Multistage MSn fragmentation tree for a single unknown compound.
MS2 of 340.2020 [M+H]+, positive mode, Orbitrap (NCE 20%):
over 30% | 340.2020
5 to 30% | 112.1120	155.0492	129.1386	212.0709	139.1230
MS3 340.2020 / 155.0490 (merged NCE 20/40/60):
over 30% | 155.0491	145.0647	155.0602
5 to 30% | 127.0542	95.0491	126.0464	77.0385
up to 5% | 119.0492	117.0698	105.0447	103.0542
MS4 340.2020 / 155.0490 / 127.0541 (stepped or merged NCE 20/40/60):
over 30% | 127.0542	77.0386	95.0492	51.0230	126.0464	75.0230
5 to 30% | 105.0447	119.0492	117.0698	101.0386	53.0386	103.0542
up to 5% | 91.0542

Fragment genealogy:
C20H26N3O2+, minus C9H19N3O gives C11H7O+, minus CO gives C10H7+
{"formula": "C20H25N3O2", "smiles": "CN1CCC(CNC(=O)CNC(=O)c2ccc3ccccc3c2)CC1"}
